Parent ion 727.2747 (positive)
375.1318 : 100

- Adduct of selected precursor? [2M+Na]+
- Uncharged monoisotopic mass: 352.1423
- So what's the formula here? C20H20N2O4
- Key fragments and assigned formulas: 375.1318 C20H20N2NaO4+
- How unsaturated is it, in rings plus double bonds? 12
- MS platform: Bruker timsTOF Pro 2
- CE: 40 eV
- CCS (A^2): 257.8
